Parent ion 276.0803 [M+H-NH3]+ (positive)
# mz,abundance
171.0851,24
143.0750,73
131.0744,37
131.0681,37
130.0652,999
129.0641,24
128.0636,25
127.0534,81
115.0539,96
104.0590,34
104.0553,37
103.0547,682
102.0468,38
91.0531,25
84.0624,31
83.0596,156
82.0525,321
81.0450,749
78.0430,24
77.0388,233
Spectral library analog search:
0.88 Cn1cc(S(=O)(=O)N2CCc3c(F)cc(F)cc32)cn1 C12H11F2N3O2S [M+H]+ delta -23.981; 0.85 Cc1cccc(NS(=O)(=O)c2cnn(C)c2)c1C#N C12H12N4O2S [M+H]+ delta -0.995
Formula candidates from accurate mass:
C13H16N4O2S (+0.6 ppm), C13H13F5N2 (-1.1 ppm), C15H17ClN2O2 (+5.9 ppm); 41 CHNOPSFCl formulas within 10 ppm
Best-fit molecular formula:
C13H16N4O2S
SMILES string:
Cn1cnc(S(=O)(=O)NC2Cc3ccccc3C2N)c1
Which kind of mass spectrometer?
Bruker timsTOF Pro 2
Which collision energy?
60 eV
Collision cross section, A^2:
167.0
